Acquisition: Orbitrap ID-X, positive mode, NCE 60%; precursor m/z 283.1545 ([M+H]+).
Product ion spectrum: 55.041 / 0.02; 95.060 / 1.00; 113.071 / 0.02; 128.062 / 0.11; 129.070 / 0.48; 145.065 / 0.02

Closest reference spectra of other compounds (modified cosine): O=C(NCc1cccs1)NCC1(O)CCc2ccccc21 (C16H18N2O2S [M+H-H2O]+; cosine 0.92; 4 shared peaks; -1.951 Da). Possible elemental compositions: C11H18F4N4 (+1.6 ppm), C13H24F2O2S (+2.5 ppm), C16H18N4O (-3.0 ppm), C8H20ClFN8 (-4.0 ppm); 10 CHNOPSFCl formulas within 5 ppm. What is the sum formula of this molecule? C16H18N4O. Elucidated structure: C1CC2c3ccccc3C1N2C(=O)NCc1ccn(C)n1.
